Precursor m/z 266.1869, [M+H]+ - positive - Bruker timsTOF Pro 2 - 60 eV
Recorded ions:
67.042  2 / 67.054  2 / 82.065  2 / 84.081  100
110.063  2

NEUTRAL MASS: 265.1790
FORMULA: C14H23N3O2
RDBE: 5
GROUPS: amide; secondary amine; piperidine
SMILES: CCc1noc(CC)c1CNC(=O)C1CCCCN1
